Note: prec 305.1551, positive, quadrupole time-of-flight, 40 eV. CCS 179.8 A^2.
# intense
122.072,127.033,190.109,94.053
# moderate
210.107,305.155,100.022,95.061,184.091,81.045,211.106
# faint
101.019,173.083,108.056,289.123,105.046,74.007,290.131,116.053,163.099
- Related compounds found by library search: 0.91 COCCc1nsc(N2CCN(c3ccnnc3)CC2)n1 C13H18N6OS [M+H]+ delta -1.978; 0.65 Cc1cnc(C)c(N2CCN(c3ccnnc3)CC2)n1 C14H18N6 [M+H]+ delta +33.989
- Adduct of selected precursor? [M+H]+
- Molecular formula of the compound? C14H20N6S
- Annotation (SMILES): CC(C)(C)c1nsc(N2CCN(c3ccnnc3)CC2)n1
